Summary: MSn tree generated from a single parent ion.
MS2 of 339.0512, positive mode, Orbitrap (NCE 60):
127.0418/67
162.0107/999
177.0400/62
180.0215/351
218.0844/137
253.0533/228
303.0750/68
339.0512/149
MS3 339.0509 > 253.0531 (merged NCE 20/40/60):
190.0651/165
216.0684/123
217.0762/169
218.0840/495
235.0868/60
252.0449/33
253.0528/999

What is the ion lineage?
C16H11ClF3N2O+ -(CHF3O)-> C15H10ClN2+
What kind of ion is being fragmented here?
[M+H]+
What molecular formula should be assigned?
C16H10ClF3N2O
2D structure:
FC(F)(F)Oc1ccc(Nc2ccc3cccc(Cl)c3n2)cc1
